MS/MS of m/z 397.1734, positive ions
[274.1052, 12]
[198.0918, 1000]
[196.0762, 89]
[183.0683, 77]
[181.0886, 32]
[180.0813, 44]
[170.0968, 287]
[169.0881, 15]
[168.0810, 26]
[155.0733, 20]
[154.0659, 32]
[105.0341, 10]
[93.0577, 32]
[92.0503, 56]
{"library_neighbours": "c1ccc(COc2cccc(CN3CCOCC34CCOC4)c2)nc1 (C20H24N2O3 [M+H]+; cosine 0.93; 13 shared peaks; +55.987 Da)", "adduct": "[M+H]+", "formula": "C23H22F2N2O2", "groups": "tertiary amine, benzene ring, pyridine, morpholine, aryl fluoride", "smiles": "Fc1ccc(C2CN(Cc3cccc(OCc4ccccn4)c3)CCO2)c(F)c1", "instrument": "Bruker timsTOF Pro 2", "collision_energy": "40 eV", "ccs": "190.5"}
